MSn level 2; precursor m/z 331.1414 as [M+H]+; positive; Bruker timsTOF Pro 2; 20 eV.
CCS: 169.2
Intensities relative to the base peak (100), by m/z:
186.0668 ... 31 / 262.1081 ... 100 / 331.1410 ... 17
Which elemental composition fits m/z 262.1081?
C14H16NO4+
Mass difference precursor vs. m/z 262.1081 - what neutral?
C2H3N3
Assigned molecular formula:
C16H18N4O4
Determine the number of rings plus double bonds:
10
Deduced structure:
O=C(O)CC1CN(C(=O)c2ccccc2Cn2cncn2)CCO1
